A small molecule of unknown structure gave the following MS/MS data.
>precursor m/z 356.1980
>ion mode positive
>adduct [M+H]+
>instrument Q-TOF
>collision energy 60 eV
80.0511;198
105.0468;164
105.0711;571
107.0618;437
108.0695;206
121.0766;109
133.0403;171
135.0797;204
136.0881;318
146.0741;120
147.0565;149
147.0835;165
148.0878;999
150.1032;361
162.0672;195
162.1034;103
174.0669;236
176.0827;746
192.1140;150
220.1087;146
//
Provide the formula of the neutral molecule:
C20H25N3O3
Predicted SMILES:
COCc1cccc(CC(=O)Nc2ccc(N3CCOCC3)nc2C)c1
Name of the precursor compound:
2-[3-(methoxymethyl)phenyl]-N-[2-methyl-6-(morpholin-4-yl)pyridin-3-yl]acetamide
